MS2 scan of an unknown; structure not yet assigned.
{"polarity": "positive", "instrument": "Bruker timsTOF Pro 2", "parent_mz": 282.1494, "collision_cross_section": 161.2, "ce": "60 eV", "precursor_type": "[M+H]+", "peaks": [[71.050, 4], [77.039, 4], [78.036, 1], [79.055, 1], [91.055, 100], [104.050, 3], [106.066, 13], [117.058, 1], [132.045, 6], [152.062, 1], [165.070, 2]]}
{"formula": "C18H19NO2", "smiles": "O=C(Nc1ccccc1Cc1ccccc1)C1CCCO1"}
